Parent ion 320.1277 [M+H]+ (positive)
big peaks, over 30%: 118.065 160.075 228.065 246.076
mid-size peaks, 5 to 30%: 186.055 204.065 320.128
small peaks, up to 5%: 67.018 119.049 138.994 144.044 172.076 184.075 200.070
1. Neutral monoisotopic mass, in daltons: 319.1208
2. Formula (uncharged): C20H17NO3
3. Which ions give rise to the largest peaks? 228.065 C13H10NO3+; 200.070 C12H10NO2+; 186.055 C11H8NO2+; 160.075 C10H10NO+
4. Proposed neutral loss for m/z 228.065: C7H8
5. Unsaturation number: 13
6. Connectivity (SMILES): CC(=O)c1c(O)cc(=O)n(-c2ccccc2)c1-c1ccc(C)cc1
7. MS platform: Orbitrap ID-X
8. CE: NCE 45%
